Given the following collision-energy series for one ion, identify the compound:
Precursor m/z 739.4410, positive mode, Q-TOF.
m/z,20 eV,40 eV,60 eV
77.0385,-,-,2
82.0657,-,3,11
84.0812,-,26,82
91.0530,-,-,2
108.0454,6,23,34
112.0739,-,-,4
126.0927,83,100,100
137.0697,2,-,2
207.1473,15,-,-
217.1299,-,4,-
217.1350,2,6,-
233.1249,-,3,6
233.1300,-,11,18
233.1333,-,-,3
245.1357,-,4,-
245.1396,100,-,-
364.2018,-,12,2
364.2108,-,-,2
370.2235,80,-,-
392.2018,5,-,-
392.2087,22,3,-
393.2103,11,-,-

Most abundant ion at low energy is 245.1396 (C13H17N4O+); at high energy it is 126.0927 (C7H12NO+).
{"adduct": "[2M+H]+", "fragments": "370.2235 C20H28N5O2+; 245.1396 C13H17N4O+; 233.1300 C13H17N2O2+; 207.1473 C12H19N2O+; 126.0927 C7H12NO+; 108.0454 C6H6NO+; 84.0812 C5H10N+; 82.0657 C5H8N+", "formula": "C20H27N5O2", "smiles": "C(C#C)CC1(CCNC(=O)c2ccc(C3CCCCN3C(C)=O)n2C)N=N1"}
